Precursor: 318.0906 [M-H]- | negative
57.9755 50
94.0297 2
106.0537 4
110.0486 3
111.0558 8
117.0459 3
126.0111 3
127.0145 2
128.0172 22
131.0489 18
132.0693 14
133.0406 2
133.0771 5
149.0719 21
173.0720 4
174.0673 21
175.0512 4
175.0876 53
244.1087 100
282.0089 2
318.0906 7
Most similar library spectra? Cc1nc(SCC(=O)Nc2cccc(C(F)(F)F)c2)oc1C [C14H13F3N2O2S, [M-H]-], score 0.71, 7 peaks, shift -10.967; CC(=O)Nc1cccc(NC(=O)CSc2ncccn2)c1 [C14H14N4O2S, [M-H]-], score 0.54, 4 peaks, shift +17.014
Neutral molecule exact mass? 319.0991
Formula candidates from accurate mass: C9H20Cl2FN5O2 (+0.2 ppm), C16H10FN7 (-0.9 ppm), C11H21F3NO2PS (-1.2 ppm), C15H17N3O3S (-3.7 ppm); 29 CHNOPSFCl formulas within 5 ppm
What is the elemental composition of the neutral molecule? C15H17N3O3S
Give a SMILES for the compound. O=C(CSc1nc(C)c(C)o1)Nc1ccc(NC(C)=O)cc1
Instrument: Orbitrap ID-X, MSn scans merged into one pseudo-MS2
CE: NCE 20/30/40/60 merged
